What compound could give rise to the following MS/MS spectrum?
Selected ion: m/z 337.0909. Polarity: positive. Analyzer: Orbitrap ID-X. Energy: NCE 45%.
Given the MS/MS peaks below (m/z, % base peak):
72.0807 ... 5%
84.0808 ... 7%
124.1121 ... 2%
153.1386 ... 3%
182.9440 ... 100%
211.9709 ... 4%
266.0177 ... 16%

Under [M+H]+, neutral M equals 337.0909 - 1.0073 = 336.0836 Da.
Elemental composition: C16H21BrN2O, -0.3 ppm, RDBE 7.
Can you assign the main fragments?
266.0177 C12H13BrNO+, loss of pyrrolidine (C4H9N)
211.9709 C8H7BrNO+, loss of C8H15N
182.9440 C7H4BrO+, loss of C9H18N2
153.1386 C9H17N2+, loss of C7H5BrO
84.0808 C5H10N+, loss of C11H12BrNO; tetrahydropyridinium (piperidine type)
72.0807 C4H10N+, loss of C12H12BrNO
Interpreted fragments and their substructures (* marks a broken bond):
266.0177 *C1CCN(C(=O)c2cccc(Br)c2)CC1
182.9440 *C(=O)c1cccc(Br)c1
153.1386 *N1CCC(N2CCCC2)CC1
72.0807 *N1CCCC1
ID: O=C(c1cccc(Br)c1)N1CCC(N2CCCC2)CC1  FORMULA: C16H21BrN2O
